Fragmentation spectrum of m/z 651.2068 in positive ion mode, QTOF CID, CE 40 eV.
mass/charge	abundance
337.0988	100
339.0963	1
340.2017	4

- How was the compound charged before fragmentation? [2M+Na]+
- Formula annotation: C17H18N2O2S
- Deduce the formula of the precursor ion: C34H36N4NaO4S2+
